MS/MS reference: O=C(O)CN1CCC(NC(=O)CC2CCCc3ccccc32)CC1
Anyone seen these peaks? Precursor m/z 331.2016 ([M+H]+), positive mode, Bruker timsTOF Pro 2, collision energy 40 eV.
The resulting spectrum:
88.0399 12
91.0548 6
96.0814 7
114.0556 3
114.0922 5
131.0860 100
142.0868 46
159.1133 10
CCS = 178.8
